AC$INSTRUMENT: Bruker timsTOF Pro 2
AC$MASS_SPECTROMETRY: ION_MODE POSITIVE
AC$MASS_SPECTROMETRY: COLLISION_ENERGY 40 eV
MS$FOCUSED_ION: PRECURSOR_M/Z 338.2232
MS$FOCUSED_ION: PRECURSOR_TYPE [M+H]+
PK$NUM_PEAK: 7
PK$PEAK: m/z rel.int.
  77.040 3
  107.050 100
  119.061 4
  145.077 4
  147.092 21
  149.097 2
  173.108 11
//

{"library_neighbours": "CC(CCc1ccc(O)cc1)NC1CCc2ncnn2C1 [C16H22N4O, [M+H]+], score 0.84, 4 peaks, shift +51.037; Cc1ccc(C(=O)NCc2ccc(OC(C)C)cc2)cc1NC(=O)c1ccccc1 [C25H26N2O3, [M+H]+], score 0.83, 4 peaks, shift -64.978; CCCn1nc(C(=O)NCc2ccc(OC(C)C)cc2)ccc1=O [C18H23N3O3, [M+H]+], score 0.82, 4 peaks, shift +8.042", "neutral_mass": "337.2154", "candidate_formulas": "C21H27N3O (+1.5 ppm), C19H32NO2P (-3.4 ppm), C18H31N3OS (-8.5 ppm), C14H32N3O4P (+8.5 ppm); 17 CHNOPSFCl formulas within 10 ppm", "formula": "C21H27N3O", "precursor_ion": "C21H28N3O+", "fragments": "173.108 C11H13N2+, 147.092 C9H11N2+, 145.077 C9H9N2+, 119.061 C7H7N2+, 107.050 C7H7O+", "smiles": "CCn1c(C(C)NCc2ccc(OC(C)C)cc2)nc2ccccc21"}
